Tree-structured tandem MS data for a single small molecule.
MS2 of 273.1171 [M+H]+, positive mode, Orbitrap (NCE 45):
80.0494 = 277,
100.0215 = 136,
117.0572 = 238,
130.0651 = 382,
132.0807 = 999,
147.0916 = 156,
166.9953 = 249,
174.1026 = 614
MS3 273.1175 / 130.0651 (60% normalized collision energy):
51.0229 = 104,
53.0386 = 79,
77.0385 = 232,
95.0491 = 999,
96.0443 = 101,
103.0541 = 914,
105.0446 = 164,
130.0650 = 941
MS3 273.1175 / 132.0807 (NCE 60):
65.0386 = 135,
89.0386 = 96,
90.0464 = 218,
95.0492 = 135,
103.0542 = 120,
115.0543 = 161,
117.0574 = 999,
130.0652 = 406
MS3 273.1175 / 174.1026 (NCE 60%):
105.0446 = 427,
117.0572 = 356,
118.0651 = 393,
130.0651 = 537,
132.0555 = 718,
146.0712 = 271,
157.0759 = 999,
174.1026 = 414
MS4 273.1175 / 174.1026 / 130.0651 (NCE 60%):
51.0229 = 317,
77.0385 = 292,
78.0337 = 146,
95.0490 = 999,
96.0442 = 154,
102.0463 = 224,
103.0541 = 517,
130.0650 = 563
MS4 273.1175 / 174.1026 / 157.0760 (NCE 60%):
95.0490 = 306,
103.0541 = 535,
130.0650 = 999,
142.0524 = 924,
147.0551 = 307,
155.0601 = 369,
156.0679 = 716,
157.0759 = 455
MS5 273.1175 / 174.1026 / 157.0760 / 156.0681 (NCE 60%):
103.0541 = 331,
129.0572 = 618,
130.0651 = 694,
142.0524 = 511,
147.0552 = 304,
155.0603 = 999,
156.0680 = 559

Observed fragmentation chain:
C14H17N4S+, minus C5H9N3S gives C9H8N+
C14H17N4S+, minus C5H7N3S gives C9H10N+
Formula: C14H16N4S
Smiles: c1cncc(C2CCCN2c2nc(C3CC3)ns2)c1
